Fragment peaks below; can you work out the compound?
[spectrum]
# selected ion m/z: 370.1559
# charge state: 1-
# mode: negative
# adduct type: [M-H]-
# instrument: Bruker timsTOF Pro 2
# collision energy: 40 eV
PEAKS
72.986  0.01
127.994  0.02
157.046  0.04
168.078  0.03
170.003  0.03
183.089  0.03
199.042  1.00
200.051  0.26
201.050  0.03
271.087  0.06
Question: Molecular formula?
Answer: C15H25N5O4S
Question: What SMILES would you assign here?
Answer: CC(Sc1n[nH]c(=O)n1CC1CCCO1)C(=O)NC(=O)NC(C)(C)C
Question: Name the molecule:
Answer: 3-tert-butyl-1-[2-({5-oxo-4-[(oxolan-2-yl)methyl]-4,5-dihydro-1H-1,2,4-triazol-3-yl}sulfanyl)propanoyl]urea
